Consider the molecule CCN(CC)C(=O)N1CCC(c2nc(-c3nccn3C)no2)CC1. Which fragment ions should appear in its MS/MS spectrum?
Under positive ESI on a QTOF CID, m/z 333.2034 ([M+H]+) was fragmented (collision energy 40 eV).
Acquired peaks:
mz | RelativeIntensity
:-: | :-:
178.073 | 248
138.056 | 447
135.068 | 217
123.067 | 394
121.052 | 154
110.062 | 231
100.076 | 999
72.045 | 667
